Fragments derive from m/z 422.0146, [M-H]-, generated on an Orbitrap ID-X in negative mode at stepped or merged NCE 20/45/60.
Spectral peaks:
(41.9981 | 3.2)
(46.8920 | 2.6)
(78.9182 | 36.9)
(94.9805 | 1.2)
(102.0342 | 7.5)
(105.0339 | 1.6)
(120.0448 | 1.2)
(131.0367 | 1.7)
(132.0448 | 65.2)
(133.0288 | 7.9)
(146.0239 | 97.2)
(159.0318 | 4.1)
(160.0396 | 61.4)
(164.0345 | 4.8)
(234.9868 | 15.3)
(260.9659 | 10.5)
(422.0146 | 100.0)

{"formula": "C20H14BrN3O3", "smiles": "C(=O)(CN1C(=O)c2ccccc2C1=O)Nc1cc(C)nc2ccc(Br)cc12"}
